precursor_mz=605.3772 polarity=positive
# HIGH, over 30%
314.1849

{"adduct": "[2M+Na]+", "formula": "C16H25N3O2", "precursor_ion": "C32H50N6NaO4+", "instrument": "Bruker timsTOF Pro 2", "collision_energy": "stepped 20/40/60 eV", "ccs": "261.8"}
